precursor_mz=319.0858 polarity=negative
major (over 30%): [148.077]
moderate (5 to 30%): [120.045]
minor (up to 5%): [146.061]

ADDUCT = [M-H]-
FORMULA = C16H17ClN2O3
RDBE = 9
SMILES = Cc1noc(Cl)c1CCC(=O)N1CCCc2cccc(O)c21
NAME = 3-(5-chloro-3-methyl-1,2-oxazol-4-yl)-1-(8-hydroxy-1,2,3,4-tetrahydroquinolin-1-yl)propan-1-one
INSTRUMENT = Bruker timsTOF Pro 2
COLLISION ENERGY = 40 eV
CCS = 171.7
